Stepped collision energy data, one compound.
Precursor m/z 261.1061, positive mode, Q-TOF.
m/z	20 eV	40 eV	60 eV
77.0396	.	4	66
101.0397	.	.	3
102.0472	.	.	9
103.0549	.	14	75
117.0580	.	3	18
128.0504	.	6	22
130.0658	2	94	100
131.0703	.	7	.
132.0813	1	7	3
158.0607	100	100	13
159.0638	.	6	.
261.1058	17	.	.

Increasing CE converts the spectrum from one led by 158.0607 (C10H8NO+) to one led by 130.0658 (C9H8N+).
What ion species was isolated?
[M+H]+
Which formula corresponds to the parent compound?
C14H16N2OS
Identify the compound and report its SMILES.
n12cccc(C)c1cc(C(=O)NCC1CSC1)c2
Identified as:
8-methyl-N-[(thietan-3-yl)methyl]indolizine-2-carboxamide
